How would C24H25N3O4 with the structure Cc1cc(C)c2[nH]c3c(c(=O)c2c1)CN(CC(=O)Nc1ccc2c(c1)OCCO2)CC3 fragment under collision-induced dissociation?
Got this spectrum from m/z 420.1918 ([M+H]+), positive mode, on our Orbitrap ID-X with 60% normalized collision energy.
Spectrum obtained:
No.	mz	Height	annotation
1	42.0338	2	C2H4N+
2	152.0703	4	C8H10NO2+
3	164.0704	100	C9H10NO2+
4	172.1120	7	C12H14N+
5	200.1067	24	C13H14NO+
6	212.1068	27	C14H14NO+
7	214.1222	3	C14H16NO+
8	241.1332	11	C15H17N2O+
